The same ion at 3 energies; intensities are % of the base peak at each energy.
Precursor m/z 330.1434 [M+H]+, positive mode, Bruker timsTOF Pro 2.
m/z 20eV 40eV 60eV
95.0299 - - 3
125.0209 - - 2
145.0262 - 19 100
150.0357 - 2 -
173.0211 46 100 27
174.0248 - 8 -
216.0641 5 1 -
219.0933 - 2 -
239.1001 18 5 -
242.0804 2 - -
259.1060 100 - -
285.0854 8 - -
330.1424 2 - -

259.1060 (C12H14F3N2O+) rules the low-energy spectrum, and 145.0262 (C7H4F3+) rules the high-energy one.
1. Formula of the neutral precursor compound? C15H18F3N3O2
2. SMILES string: CCNC(=O)N1CCN(C(=O)c2ccccc2C(F)(F)F)CC1
